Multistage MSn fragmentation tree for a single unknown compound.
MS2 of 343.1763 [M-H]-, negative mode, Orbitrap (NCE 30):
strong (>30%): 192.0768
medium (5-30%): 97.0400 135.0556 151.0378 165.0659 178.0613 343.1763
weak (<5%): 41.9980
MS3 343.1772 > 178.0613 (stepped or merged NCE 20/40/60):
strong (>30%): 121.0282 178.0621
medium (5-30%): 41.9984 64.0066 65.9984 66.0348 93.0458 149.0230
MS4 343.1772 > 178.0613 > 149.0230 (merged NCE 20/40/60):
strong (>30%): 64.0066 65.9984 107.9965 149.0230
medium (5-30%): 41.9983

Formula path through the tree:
C18H23N4O3- -(C10H15NO)-> C8H8N3O2- -(C2H5)-> C6H3N3O2-
Question: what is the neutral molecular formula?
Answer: C18H24N4O3
Question: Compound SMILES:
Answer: CCc1noc2nc(C)n(CC(=O)NCCC3=CCCCC3)c(=O)c12
